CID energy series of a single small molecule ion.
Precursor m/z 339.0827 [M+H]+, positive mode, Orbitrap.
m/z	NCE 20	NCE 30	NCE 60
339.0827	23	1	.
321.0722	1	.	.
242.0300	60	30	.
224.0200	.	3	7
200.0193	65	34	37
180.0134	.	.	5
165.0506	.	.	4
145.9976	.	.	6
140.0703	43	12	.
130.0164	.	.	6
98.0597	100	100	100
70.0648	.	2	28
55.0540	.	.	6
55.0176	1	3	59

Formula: C12H14ClF3N4O2
Smiles: C1CC(=O)NC(CC(=O)Nc2nn(CC(F)(F)F)cc2Cl)C1
